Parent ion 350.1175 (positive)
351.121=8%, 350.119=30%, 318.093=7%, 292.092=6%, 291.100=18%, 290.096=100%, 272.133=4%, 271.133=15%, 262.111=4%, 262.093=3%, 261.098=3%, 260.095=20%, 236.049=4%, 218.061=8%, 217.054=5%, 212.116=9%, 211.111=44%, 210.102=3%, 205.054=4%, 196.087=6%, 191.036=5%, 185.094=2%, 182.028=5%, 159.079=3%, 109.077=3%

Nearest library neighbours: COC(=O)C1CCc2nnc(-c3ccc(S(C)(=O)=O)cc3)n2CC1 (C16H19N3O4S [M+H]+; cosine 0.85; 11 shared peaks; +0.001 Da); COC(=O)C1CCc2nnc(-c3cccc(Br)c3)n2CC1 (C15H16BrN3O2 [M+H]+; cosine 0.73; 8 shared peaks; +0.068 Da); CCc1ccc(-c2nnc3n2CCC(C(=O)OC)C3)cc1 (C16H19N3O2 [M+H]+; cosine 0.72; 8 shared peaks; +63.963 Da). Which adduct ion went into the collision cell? [M+H]+. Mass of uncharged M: 349.1096. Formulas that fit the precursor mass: C16H19N3O4S (+1.7 ppm), C12H18F2N5O3P (-3.7 ppm), C11H17F2N7O2S (-8.7 ppm); 85 CHNOPSFCl formulas within 10 ppm. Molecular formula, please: C16H19N3O4S. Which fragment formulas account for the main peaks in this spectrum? 318.093 C15H16N3O3S+, 290.096 C14H16N3O2S+, 271.133 C15H17N3O2+, 236.049 C10H10N3O2S+, 196.087 C12H10N3+. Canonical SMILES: COC(=O)C1CCc2nnc(-c3cccc(S(C)(=O)=O)c3)n2CC1. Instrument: Bruker timsTOF Pro 2. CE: 40 eV. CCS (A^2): 185.6.
